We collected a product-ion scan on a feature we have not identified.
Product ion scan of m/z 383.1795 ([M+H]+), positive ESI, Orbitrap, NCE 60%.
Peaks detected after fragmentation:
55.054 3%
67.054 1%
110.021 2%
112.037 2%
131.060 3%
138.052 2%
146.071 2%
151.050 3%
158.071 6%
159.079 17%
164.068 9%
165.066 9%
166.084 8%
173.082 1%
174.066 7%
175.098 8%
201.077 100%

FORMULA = C17H21F3N6O
GROUPS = tertiary amine, urea, pyridine, pyrrolidine, imidazole, trifluoromethyl
SMILES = c1(CNC(=O)NCC2CCN(CC(F)(F)F)C2)ccnc(-n2ccnc2)c1
